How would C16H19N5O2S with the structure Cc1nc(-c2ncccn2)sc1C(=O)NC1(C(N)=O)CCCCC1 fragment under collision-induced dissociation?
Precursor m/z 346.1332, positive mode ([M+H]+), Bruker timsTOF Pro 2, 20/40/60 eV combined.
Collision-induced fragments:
abundant (over 30%): 204.023 / 301.112
less abundant (5 to 30%): 98.097 / 106.041 / 176.029 / 178.044 / 346.134
low abundance (up to 5%): 329.108
CCS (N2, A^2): 182.5
